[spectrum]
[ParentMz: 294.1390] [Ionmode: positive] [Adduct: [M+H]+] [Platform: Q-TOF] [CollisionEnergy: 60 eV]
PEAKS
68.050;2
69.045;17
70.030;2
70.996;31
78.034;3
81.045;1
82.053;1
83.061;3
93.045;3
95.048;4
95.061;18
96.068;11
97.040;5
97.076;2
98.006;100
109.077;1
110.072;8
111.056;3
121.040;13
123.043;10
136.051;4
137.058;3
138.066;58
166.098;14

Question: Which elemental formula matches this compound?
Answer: C13H19N5OS
Question: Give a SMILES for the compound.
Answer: CCn1nc(C)c(NC(=O)N(C)Cc2cscn2)c1C
